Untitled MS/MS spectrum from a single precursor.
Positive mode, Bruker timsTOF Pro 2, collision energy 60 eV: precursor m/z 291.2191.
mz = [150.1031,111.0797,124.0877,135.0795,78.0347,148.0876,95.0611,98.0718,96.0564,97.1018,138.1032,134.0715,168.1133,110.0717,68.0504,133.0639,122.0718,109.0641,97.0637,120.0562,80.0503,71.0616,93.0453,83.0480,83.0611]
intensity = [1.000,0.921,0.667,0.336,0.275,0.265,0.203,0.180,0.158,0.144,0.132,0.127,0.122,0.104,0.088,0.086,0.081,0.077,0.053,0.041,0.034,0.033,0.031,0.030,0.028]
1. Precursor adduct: [M+H]+
2. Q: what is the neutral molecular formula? C16H26N4O
3. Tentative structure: CCc1nc2n(n1)CC(NC(=O)C1CCCCC1C)CC2
